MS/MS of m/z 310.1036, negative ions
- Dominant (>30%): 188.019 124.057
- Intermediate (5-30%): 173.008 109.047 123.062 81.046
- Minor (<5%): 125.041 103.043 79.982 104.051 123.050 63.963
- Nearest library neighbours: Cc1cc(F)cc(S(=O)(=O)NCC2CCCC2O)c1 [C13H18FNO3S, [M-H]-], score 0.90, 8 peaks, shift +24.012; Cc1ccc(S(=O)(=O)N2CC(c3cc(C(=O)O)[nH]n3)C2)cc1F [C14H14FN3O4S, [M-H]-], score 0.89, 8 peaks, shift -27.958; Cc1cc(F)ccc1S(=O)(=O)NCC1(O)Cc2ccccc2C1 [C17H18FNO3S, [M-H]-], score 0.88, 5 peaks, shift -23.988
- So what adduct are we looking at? [M-H]-
- Monoisotopic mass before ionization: 311.1104
- Which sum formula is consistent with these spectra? C14H18FN3O2S
- Peak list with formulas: 188.019 C7H7FNO2S-; 173.008 C7H6FO2S-; 109.047 C7H6F-; 81.046 C4H5N2-
- Predicted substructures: sulfonamide, benzene ring, pyrazole, aryl fluoride
- What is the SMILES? Cn1cc(C(C)(C)NS(=O)(=O)c2cc(C)cc(F)c2)cn1
- Known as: 3-fluoro-5-methyl-N-[2-(1-methyl-1H-pyrazol-4-yl)propan-2-yl]benzene-1-sulfonamide
- MS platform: Bruker timsTOF Pro 2
- Energy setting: 40 eV
- CCS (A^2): 170.1
